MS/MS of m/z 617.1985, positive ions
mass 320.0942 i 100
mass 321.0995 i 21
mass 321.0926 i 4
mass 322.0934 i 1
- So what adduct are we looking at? [2M+Na]+
- Neutral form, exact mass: 297.1048
- What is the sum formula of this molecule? C15H15N5S
- Peak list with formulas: 320.0942 C15H15N5NaS+
- Instrument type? Bruker timsTOF Pro 2
- CE: 40 eV
- Collision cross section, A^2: 260.7
